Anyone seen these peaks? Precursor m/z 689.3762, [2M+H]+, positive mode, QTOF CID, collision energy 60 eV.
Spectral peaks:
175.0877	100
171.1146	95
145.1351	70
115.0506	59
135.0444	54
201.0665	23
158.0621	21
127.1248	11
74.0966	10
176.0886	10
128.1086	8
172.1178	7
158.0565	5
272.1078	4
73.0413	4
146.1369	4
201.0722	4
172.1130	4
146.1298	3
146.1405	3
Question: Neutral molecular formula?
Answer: C18H24N4O3
Question: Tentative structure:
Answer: CCC(C)NC(=O)CCNC(=O)NCc1cc(-c2ccccc2)no1
